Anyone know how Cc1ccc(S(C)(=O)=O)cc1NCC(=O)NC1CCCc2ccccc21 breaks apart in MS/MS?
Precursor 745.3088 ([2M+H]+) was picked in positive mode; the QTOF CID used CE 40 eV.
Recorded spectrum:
Ion m/z|Rel. Int. [%]|label
131.086|44|C10H11+
198.059|52|C9H12NO2S+
243.080|100|
CCS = 262.8
